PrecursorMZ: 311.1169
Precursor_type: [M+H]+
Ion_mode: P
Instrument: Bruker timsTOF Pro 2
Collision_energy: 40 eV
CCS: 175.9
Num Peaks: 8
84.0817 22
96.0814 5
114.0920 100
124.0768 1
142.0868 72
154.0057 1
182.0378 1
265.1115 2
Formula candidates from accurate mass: C13H24ClO4P (-1.5 ppm), C14H11FN8 (+1.8 ppm), C15H19ClN2O3 (+3.9 ppm), C9H14N10OS (+7.6 ppm), C16H14N4O3 (+9.8 ppm); 47 CHNOPSFCl formulas within 10 ppm. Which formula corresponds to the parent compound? C15H19ClN2O3. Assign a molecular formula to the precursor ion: C15H20ClN2O3+. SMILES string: CC1(C(=O)O)CCCN1CCC(=O)Nc1ccc(Cl)cc1.
